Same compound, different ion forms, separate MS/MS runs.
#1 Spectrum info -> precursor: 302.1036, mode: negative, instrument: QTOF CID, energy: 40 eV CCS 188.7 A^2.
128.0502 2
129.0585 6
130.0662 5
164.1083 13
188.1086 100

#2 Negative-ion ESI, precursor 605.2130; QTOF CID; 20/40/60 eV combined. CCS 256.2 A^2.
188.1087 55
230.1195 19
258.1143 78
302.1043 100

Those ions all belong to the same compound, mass 303.1109 from 302.1036 as [M-H]-; 303.1101 from 605.2130 as [2M-H]-.
1. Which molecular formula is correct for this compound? C16H17NO5
2. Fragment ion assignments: from the [M-H]- precursor, 164.1083 C10H14NO-, 130.0662 C9H8N-, 129.0585 C9H7N-
3. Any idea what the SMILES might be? CC(C)OCc1cccc(NC(=O)c2cc(C(=O)O)co2)c1
